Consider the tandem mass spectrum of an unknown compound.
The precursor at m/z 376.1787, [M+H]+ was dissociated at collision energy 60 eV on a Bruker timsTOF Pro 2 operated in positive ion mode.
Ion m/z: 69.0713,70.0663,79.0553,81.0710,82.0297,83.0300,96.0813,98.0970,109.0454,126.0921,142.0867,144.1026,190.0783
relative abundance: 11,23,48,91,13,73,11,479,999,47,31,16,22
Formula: C18H22FN5O3
Smiles: CC1CC(C(=O)O)CN(C(=O)NCc2ncn(Cc3cccc(F)c3)n2)C1
